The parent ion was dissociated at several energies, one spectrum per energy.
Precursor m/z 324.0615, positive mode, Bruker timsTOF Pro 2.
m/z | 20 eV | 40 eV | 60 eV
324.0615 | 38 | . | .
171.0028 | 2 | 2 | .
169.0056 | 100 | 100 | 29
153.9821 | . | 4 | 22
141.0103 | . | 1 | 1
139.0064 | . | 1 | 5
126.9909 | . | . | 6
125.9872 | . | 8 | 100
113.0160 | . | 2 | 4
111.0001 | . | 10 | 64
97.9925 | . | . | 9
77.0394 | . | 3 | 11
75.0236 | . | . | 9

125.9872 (C6H3ClO+) becomes the base peak at high energy, while 169.0056 (C8H6ClO2+) holds that role at low energy.
Question: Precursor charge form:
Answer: [M+H]+
Question: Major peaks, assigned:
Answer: 169.0056 C8H6ClO2+, 153.9821 C7H3ClO2+, 125.9872 C6H3ClO+, 111.0001 C6H4Cl+
Question: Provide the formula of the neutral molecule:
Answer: C13H13ClF3NO3
Question: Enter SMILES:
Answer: COc1ccc(Cl)cc1C(=O)N1CCC(O)(C(F)(F)F)C1
